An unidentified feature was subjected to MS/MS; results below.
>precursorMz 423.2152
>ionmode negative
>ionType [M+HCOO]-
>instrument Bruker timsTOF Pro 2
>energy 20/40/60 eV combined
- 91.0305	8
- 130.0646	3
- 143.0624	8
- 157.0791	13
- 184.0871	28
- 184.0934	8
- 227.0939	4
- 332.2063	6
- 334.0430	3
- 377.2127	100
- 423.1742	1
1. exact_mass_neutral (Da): 378.2168
2. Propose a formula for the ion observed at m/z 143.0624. C9H7N2-
3. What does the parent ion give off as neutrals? CH2O2 (formic acid from the adduct) to 377.2127
4. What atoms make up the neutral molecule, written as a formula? C21H26N6O
5. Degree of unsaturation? 12
6. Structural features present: urea; benzene ring; pyrazole
7. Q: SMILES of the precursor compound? CCC(NC(=O)N1Cc2cnn(-c3ccccc3)c2C1)c1c(C)nn(C)c1C
